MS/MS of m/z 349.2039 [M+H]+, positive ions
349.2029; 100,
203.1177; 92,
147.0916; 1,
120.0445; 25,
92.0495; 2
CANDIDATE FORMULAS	C13H26ClFN8 (+3.8 ppm), C21H24N4O (+4.6 ppm), C18H28N4OS (-5.1 ppm); 34 CHNOPSFCl formulas within 10 ppm
FORMULA	C21H24N4O
FRAGMENTS	203.1177 C12H15N2O+, 120.0445 C7H6NO+
SMILES	C1C(n2c(CC)nc3ccccc32)CCCN1C(=O)c1ccc(C)nc1
INSTRUMENT	Bruker timsTOF Pro 2
COLLISION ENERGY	20/60 eV combined
CCS	190.5
